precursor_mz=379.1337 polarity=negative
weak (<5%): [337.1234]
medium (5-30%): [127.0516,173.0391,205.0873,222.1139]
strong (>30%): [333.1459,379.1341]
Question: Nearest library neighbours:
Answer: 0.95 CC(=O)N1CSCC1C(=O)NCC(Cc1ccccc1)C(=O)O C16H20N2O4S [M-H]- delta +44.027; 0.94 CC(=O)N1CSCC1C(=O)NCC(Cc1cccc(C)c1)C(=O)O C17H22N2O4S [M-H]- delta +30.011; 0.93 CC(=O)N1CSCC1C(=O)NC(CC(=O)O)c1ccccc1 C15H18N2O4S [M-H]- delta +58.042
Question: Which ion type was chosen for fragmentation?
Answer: [M-H]-
Question: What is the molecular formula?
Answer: C18H24N2O5S
Question: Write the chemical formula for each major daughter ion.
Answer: 333.1459 C17H21N2O5-; 222.1139 C12H16NO3-; 205.0873 C12H13O3-; 173.0391 C6H9N2O2S-; 127.0516 C5H7N2O2-
Question: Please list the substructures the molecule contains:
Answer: carboxylic acid, amide, thioether, benzene ring
Question: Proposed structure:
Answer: CCOc1ccc(CC(CNC(=O)C2CSCN2C(C)=O)C(=O)O)cc1
Question: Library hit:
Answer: 3-[(3-acetyl-1,3-thiazolidin-4-yl)formamido]-2-[(4-ethoxyphenyl)methyl]propanoic acid
Question: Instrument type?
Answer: Bruker timsTOF Pro 2
Question: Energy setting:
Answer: 20 eV
Question: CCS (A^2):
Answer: 197.7
